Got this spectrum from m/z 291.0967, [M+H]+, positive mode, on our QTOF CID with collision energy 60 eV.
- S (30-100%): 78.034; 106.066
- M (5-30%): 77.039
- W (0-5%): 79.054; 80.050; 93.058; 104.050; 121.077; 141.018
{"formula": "C15H15FN2OS", "groups": "amide; thioether; benzene ring; pyridine; aryl fluoride", "smiles": "CC(NC(=O)CSc1ccc(F)cc1)c1ccccn1", "name": "2-[(4-fluorophenyl)sulfanyl]-N-[1-(pyridin-2-yl)ethyl]acetamide"}
